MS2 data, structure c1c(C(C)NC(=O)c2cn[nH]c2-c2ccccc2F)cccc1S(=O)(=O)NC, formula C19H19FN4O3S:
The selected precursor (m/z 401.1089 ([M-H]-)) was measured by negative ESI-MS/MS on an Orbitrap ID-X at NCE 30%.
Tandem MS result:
161.0513	4
183.0431	100	C10H5N3O-
184.0510	43	C10H6N3O-
196.0437	6	C9H10NO2S-
288.1133	4	C18H14N3O-
381.1022	59	C19H17N4O3S-
